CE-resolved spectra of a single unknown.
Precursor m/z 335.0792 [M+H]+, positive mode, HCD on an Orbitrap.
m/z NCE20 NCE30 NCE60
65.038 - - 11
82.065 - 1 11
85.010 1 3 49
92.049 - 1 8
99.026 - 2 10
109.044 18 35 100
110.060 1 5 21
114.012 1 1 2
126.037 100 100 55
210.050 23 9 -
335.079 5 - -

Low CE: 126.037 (C6H8NS+) most intense. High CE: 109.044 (C7H6F+) most intense.
Q: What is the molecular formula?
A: C15H15FN4S2
Q: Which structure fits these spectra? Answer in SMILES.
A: Cc1ccsc1CNn1cnnc1SCc1ccccc1F
Q: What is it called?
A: 3-[(2-fluorobenzyl)sulfanyl]-N-[(3-methylthiophen-2-yl)methyl]-4H-1,2,4-triazol-4-amine
